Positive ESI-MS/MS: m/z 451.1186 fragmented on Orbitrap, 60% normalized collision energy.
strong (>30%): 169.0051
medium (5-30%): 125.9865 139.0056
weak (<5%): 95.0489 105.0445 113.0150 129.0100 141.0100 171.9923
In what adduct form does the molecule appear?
[M+H]+
Which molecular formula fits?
C22H24Cl2N2O4
Candidate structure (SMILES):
COc1ccc(Cl)cc1C(=O)N1CC(C)N(C(=O)c2cc(Cl)ccc2OC)CC1C
